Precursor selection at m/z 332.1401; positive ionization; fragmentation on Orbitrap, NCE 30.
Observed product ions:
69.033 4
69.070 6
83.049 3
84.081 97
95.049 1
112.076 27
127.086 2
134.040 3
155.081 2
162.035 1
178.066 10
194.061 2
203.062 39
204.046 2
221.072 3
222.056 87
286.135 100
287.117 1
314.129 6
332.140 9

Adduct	[M+H]+
Neutral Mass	331.1332
Formula	C17H18FN3O3
Fragments	286.135 C16H17FN3O+, 203.062 C11H8FN2O+, 84.081 C5H10N+
Diagnostic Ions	84.081 = tetrahydropyridinium (piperidine type)
Groups	amide; lactam; benzene ring; aryl fluoride
Smiles	Cc1oc(-c2ccccc2F)nc1C(=O)NC1C(=O)NCCC1C
